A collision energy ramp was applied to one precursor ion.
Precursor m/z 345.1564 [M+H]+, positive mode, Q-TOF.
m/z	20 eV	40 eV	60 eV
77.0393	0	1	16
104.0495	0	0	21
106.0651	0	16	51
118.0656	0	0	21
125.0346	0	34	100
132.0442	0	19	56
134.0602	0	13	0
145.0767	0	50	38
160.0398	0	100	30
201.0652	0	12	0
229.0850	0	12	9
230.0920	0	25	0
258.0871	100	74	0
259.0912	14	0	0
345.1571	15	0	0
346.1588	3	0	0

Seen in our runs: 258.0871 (C13H12N3O3+) tops the low-energy scan, 125.0346 (C5H5N2O2+) tops the high-energy scan.
Question: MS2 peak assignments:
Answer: 258.0871 C13H12N3O3+, 230.0920 C12H12N3O2+, 201.0652 C11H9N2O2+, 160.0398 C9H6NO2+, 145.0767 C9H9N2+, 134.0602 C8H8NO+, 132.0442 C8H6NO+, 125.0346 C5H5N2O2+
Question: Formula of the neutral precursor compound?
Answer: C17H20N4O4
Question: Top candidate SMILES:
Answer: Cc1ccc(NC(=O)c2c[nH]c(=O)n2C)cc1C(=O)N1CCOCC1
Question: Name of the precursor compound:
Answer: 3-methyl-N-[4-methyl-3-(morpholine-4-carbonyl)phenyl]-2-oxo-2,3-dihydro-1H-imidazole-4-carboxamide
